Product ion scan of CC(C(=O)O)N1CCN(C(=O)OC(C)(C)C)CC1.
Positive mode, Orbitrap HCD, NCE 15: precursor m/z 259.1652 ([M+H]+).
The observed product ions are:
tall (30-100%): 159.1127 [C7H15N2O2+], 203.1027 [C8H15N2O4+]. medium (5-30%): 57.0699 [C4H9+]. short (0-5%): 113.1073 [C6H13N2+].
